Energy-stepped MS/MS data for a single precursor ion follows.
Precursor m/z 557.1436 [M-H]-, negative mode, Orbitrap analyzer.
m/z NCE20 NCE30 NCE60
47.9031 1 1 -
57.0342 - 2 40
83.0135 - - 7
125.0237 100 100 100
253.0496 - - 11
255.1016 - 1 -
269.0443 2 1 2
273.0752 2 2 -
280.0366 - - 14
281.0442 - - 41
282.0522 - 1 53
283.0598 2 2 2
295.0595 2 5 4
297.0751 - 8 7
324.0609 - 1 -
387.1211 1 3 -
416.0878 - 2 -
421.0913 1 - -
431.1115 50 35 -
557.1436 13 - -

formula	C31H26O10
class	Phenylpropanoids and polyketides > Isoflavonoids > Pyranoisoflavonoids
smiles	COc1ccc(C2Oc3cc(O)cc(O)c3C(=O)C2c2c(O)cc3c(c2O)CC(O)C(c2ccc(O)cc2)O3)cc1
